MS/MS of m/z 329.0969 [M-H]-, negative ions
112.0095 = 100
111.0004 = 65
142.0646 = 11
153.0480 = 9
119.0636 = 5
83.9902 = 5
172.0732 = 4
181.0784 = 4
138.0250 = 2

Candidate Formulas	C17H18N2O3S (+1.1 ppm), C14H16F2N2O5 (+4.4 ppm), C13H14N8OS (+9.2 ppm), C14H19ClF4O2 (+9.7 ppm); 74 CHNOPSFCl formulas within 10 ppm
Formula	C17H18N2O3S
Fragments	153.0480 C7H9N2S-; 111.0004 C4H3N2S-; 83.9902 C3H2NS-
Smiles	O=C(CCc1ccc(C(=O)O)cc1)NC(c1nccs1)C1CC1
Instrument	Bruker timsTOF Pro 2
Collision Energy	60 eV
Ccs	177.3
